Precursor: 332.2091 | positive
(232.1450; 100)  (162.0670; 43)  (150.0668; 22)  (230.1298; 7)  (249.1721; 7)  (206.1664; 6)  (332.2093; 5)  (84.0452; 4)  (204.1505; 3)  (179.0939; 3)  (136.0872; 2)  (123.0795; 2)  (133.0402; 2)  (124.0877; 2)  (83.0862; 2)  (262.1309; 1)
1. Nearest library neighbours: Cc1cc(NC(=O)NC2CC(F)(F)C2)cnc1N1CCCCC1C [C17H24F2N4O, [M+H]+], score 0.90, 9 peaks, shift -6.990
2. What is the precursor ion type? [M+H]+
3. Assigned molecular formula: C17H25N5O2
4. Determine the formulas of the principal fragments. 249.1721 C13H21N4O+; 232.1450 C13H18N3O+; 230.1298 C13H16N3O+; 162.0670 C8H8N3O+; 150.0668 C7H8N3O+
5. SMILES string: Cc1cc(NC(=O)NC2CNC(=O)C2)cnc1N1CCCCC1C
6. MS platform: Bruker timsTOF Pro 2
7. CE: 40 eV
8. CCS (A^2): 189.6
